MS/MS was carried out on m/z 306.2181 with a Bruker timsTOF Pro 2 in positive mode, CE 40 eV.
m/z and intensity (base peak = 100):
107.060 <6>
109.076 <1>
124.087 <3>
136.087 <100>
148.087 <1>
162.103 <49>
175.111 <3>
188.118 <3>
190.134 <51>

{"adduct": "[M+H]+", "formula": "C17H27N3O2", "smiles": "C1CCOC(COC2CCN(c3nc(C)cc(C)n3)CC2)C1"}
